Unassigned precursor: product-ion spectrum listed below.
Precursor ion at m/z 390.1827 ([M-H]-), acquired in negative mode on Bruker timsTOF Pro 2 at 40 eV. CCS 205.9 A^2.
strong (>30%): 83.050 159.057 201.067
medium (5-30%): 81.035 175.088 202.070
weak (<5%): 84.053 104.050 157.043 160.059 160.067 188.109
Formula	C23H25N3O3
Smiles	c1(C(C(=O)Nc2ccc3c(c2)CCCC(=O)N3)N2CCCCC2=O)ccccc1
